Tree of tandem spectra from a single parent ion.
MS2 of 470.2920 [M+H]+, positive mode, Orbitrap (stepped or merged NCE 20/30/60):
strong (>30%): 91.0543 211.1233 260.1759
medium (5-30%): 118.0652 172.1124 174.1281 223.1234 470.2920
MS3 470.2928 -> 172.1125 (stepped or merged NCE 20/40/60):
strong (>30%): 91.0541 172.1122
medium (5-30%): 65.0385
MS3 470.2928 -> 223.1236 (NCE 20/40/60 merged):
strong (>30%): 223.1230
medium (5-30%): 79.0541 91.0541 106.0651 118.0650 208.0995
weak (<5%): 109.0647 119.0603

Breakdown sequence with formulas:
C29H36N5O+ -(C17H22N4O)-> C12H14N+
C29H36N5O+ -(C14H21N3O)-> C15H15N2+
1. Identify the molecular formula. C29H35N5O
2. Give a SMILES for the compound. Cc1ccc(-n2cc(C3=CCN(CC(=O)NC4CCN(Cc5ccccc5)CC4)CC3)cn2)cc1
3. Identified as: N-(1-BENZYLPIPERIDIN-4-YL)-2-{4-[1-(4-METHYLPHENYL)-1H-PYRAZOL-4-YL]-1,2,3,6-TETRAHYDROPYRIDIN-1-YL}ACETAMIDE
